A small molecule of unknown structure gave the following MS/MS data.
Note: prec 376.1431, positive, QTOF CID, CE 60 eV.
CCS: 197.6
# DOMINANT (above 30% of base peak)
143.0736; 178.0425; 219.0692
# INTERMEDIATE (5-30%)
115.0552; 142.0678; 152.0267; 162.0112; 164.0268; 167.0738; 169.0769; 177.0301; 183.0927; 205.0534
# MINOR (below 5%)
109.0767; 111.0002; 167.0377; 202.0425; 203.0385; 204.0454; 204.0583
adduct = [M+H]+
fragments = 219.0692 C12H12ClN2+, 205.0534 C11H10ClN2+, 169.0769 C11H9N2+
formula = C19H22ClN3O3
rdbe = 10
smiles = Cc1nn(-c2ccc(Cl)cc2)c(C)c1CC(=O)N1CCC(C(=O)O)CC1
